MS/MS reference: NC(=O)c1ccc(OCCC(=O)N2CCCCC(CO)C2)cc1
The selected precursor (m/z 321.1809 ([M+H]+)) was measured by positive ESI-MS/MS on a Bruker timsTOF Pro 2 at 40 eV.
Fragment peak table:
95.0859,55 [C7H11+]  107.0496,34 [C7H7O+]  112.1125,167 [C7H14N+]  130.1231,121 [C7H16NO+]  138.0918,49 [C8H12NO+]  149.0605,71 [C9H9O2+]  156.1028,49 [C8H14NO2+]  184.1337,1000 [C10H18NO2+]
CCS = 166.3
